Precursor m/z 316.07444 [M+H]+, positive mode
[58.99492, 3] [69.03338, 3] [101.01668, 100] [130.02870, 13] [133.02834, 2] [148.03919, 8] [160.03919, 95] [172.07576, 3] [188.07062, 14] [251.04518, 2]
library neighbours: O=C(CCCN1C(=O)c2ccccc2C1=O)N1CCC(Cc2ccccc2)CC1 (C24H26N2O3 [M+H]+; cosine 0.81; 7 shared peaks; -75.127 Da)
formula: C15H13N3O3S
smiles: O=C(CCCN1C(=O)c2ccccc2C1=O)Nc1nccs1
instrument: Orbitrap ID-X
collision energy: NCE 60
